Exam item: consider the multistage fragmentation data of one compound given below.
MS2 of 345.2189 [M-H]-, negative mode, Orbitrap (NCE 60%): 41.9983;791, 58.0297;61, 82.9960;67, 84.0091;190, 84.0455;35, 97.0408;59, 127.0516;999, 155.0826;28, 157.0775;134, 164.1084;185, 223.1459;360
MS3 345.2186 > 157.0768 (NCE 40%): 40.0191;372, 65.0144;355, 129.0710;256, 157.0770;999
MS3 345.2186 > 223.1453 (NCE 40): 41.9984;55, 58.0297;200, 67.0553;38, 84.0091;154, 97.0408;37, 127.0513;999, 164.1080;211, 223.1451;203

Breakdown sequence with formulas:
C20H29N2O3- -(C10H20O3)-> C10H9N2-
C20H29N2O3- -(C8H10O)-> C12H19N2O2-
formula	C20H30N2O3
smiles	O=C(NC1COCC1NC(=O)C1CCC=CCC1)C1CCC=CCC1
